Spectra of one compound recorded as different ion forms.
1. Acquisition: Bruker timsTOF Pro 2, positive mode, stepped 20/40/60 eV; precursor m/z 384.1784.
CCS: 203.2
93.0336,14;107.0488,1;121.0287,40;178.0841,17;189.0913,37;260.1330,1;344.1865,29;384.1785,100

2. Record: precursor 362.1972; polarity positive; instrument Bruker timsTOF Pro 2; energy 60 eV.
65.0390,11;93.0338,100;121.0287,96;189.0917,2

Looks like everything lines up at 361.1892 from 384.1784 as [M+Na]+; 361.1899 from 362.1972 as [M+H]+ neutral.
1. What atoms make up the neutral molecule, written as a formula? C20H27NO5
2. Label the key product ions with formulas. from the [M+H]+ precursor, 121.0287 C7H5O2+, 93.0338 C6H5O+, 65.0390 C5H5+
3. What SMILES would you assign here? O=C(O)CCN(C(=O)c1cccc(OC2CCCC2)c1)C1CCOCC1
